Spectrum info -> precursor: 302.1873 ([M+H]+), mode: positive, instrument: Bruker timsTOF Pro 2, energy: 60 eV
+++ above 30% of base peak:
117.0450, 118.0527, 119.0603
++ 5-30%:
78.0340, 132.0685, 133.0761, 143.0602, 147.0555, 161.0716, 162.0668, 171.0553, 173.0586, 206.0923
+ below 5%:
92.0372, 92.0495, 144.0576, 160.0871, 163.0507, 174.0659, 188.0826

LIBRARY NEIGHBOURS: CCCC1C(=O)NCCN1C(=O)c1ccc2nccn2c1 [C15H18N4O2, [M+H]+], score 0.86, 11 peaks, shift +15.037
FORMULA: C17H23N3O2
FRAGMENTS: 171.0553 C10H7N2O+; 147.0555 C8H7N2O+; 119.0603 C7H7N2+; 118.0527 C7H6N2+; 117.0450 C7H5N2+
GROUPS: amide; pyridine; imidazole
SMILES: O=C(NCCOC1CCCCCC1)c1ccc2nccn2c1
